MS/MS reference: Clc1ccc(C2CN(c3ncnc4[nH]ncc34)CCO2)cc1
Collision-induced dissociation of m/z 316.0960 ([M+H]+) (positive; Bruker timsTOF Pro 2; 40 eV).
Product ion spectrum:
80.050 10
93.046 6
107.061 8
108.043 4
118.040 5
120.044 7
121.051 19 <C5H5N4+>
135.067 100
148.062 9 <C6H6N5+>
162.078 94 <C7H8N5+>
245.060 6
316.096 76 <C15H15ClN5O+>
